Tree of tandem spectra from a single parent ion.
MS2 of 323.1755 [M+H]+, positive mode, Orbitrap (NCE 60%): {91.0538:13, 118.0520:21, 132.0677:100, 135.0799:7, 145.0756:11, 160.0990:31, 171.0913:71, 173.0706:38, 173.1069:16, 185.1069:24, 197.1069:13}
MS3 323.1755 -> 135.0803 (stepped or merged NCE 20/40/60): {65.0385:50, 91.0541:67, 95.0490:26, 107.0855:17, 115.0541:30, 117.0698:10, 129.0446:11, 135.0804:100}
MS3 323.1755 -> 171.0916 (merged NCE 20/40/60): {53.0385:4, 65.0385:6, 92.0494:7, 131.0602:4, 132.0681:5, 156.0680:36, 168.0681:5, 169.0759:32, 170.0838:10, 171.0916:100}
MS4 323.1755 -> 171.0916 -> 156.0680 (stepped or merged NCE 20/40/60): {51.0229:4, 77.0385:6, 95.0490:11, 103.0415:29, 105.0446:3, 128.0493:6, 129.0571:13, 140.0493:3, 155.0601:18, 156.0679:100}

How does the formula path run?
C20H23N2O2+ -(C11H12N2O)-> C9H11O+
C20H23N2O2+ -(C9H12O2)-> C11H11N2+ -(CH3)-> C10H8N2+
Formula	C20H22N2O2
Smiles	Cc1ccccc1OCCn1c(C2CCCO2)nc2ccccc21
